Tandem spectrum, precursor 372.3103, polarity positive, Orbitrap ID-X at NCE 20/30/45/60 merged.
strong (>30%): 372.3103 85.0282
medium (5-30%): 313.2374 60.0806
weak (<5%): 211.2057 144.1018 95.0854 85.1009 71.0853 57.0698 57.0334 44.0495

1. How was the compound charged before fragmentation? [M]+
2. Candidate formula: C21H42NO4+
3. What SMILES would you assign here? CCCCCCCCCCCCCC(=O)OC(CC(=O)O)C[N+](C)(C)C
4. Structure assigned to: Tetradecanoylcarnitine
5. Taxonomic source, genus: Homo
